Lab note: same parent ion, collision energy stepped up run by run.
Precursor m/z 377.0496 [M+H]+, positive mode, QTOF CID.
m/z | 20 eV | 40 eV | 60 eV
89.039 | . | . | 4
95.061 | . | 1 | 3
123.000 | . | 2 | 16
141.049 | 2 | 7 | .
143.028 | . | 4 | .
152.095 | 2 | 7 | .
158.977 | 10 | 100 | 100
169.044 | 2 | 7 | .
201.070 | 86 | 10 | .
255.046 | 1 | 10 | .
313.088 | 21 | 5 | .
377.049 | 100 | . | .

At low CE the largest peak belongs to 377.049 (C15H19Cl2N2O3S+); by high CE, 158.977 (C7H5Cl2+) is largest.
Which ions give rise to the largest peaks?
201.070 C8H13N2O2S+; 158.977 C7H5Cl2+; 123.000 C5H3N2S+
Formula:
C15H18Cl2N2O3S
Deduced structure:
COCCn1c(S(=O)(=O)Cc2c(Cl)cccc2Cl)nc(C)c1C
